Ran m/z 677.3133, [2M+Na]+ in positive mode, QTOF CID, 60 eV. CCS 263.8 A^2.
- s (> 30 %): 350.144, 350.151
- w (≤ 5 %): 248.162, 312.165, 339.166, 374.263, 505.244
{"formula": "C15H25N3O3S", "smiles": "CCn1nccc1C1CCN(S(=O)(=O)C2(COC)CC2)CC1"}
